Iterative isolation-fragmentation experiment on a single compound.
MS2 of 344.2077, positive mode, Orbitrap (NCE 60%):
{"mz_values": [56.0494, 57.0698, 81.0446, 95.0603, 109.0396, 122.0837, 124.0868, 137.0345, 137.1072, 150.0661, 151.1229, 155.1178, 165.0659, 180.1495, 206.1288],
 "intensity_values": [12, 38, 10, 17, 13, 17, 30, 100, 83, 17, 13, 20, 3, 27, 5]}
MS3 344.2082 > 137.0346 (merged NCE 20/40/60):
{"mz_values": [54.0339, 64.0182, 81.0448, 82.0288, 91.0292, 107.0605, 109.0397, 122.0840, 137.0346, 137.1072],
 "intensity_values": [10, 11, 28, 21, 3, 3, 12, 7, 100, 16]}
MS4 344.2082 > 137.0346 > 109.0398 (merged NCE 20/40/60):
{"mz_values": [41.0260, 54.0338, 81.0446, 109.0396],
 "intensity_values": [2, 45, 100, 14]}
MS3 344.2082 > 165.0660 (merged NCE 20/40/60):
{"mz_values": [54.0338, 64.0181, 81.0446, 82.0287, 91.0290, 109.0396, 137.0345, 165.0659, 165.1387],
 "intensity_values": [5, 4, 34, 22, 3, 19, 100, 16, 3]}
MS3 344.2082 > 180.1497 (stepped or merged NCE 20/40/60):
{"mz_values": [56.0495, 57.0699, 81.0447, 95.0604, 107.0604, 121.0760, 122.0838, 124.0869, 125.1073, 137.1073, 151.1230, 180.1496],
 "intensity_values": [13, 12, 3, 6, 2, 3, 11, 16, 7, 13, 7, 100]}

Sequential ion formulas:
C18H26N5O2+ -(C12H21N3)-> C6H5N2O2+ -(CO)-> C5H5N2O+
C18H26N5O2+ -(C10H17N3)-> C8H9N2O2+
C18H26N5O2+ -(C8H8N2O2)-> C10H18N3+
1. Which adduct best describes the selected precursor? [M+H]+
2. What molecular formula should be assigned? C18H25N5O2
3. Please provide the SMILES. CCOc1ncccc1NC(=O)N1CCn2nc(C(C)(C)C)cc2C1
